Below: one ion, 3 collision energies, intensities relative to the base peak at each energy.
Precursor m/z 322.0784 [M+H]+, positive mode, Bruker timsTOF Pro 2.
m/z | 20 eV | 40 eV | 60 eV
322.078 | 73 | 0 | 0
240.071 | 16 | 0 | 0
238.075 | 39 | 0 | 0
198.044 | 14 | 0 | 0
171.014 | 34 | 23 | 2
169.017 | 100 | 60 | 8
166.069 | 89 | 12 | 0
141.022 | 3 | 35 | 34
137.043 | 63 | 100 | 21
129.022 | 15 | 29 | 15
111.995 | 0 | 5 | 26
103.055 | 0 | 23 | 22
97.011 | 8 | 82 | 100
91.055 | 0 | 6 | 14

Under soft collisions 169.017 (C7H6ClN2O+) leads; under hard collisions 97.011 (C5H5S+) leads.
- Peak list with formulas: 238.075 C11H13ClN3O+; 198.044 C8H9ClN3O+; 169.017 C7H6ClN2O+; 166.069 C9H12NS+; 141.022 C6H6ClN2+; 137.043 C8H9S+; 129.022 C5H6ClN2+; 111.995 C5H3ClN+
- Give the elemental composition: C15H16ClN3OS
- Tentative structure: O=C(CN1CCCC1c1cccs1)Nc1ccc(Cl)cn1
